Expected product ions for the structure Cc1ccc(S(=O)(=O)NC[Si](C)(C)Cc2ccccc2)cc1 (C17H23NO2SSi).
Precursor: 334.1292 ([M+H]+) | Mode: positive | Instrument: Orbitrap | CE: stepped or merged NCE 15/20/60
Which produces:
75.0257=13
93.0362=26
106.0663=2
139.0208=11
242.0666=100 C10H16NO2SSi+
